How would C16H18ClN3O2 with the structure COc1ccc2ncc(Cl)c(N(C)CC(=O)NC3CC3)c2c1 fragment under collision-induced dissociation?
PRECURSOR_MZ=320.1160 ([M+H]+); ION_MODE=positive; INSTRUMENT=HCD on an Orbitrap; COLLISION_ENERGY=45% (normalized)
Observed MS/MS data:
* [193.029, 13]
* [193.053, 13] C10H10ClN2+
* [207.032, 14] C10H8ClN2O+
* [217.097, 19]
* [221.048, 100] C11H10ClN2O+
* [223.064, 12] C11H12ClN2O+
* [235.064, 70] C12H12ClN2O+
* [249.079, 11]
